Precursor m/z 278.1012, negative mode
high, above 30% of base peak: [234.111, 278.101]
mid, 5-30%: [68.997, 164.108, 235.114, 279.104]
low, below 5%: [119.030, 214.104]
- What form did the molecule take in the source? [M-H]-
- What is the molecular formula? C12H16F3NO3
- Formula, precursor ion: C12H15F3NO3-
- Major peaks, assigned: 234.111 C11H15F3NO-, 164.108 C10H14NO-, 68.997 CF3-
- Elucidated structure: O=C(O)C1CC1C(=O)NC(C1CCCC1)C(F)(F)F
- Can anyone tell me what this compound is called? 2-[(1-cyclopentyl-2,2,2-trifluoroethyl)carbamoyl]cyclopropane-1-carboxylic acid
- Instrument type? Bruker timsTOF Pro 2
- CE: 20 eV
- CCS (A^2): 157.0
